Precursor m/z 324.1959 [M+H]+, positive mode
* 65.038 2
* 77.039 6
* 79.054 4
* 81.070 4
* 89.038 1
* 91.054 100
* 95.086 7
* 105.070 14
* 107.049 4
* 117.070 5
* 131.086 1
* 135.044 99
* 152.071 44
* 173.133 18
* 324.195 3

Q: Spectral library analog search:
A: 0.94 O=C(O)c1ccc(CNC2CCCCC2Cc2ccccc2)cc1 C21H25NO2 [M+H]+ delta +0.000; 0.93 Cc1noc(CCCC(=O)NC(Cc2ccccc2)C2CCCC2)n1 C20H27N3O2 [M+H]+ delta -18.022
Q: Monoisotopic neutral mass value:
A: 323.1885
Q: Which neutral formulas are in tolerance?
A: C21H25NO2 (+0.3 ppm), C17H21N7 (+8.6 ppm), C13H26FN3O5 (+9.2 ppm); 23 CHNOPSFCl formulas within 10 ppm
Q: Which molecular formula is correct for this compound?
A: C21H25NO2
Q: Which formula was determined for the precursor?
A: C21H26NO2+
Q: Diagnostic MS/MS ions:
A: 91.054 = benzyl/tropylium, 77.039 = phenyl
Q: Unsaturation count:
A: 10
Q: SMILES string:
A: O=C(O)c1cccc(CNC2(Cc3ccccc3)CCCCC2)c1
Q: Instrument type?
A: Bruker timsTOF Pro 2
Q: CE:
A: stepped 20/40/60 eV
Q: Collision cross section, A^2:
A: 178.9
